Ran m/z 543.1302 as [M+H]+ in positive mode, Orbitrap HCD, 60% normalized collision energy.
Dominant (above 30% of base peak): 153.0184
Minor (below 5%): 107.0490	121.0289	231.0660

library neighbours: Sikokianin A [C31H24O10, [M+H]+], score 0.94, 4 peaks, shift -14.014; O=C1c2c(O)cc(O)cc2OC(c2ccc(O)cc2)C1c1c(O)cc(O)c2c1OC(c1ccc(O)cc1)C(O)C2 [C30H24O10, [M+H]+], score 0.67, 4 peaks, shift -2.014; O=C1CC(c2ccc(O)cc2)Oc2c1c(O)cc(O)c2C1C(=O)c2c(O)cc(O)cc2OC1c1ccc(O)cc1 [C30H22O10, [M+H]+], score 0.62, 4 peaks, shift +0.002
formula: C30H22O10
fragments: 231.0660 C13H11O4+, 153.0184 C7H5O4+
class: Flavonoids / Biflavonoids and polyflavonoids
np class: Shikimates and Phenylpropanoids > Flavonoids
groups: ketone; phenol; benzene ring
name: Chamaejasmine
smiles: O=C1c2c(O)cc(O)cc2OC(c2ccc(O)cc2)C1C1C(=O)c2c(O)cc(O)cc2OC1c1ccc(O)cc1
main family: Thymelaeaceae
